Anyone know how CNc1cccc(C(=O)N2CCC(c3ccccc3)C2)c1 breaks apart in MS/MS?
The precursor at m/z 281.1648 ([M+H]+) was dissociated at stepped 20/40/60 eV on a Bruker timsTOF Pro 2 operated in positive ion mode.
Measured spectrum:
strong (>30%): 106.0657 [C7H8N+] 134.0605 [C8H8NO+] 281.1657 [C18H21N2O+]
medium (5-30%): 77.0393 [C6H5+] 79.0549 [C6H7+] 91.0549 [C7H7+] 116.0625 [C9H8+] 131.0858 [C10H11+]
weak (<5%): 115.0548 [C9H7+] 129.0702 [C10H9+] 174.0917 [C11H12NO+]
Collision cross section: 171.6
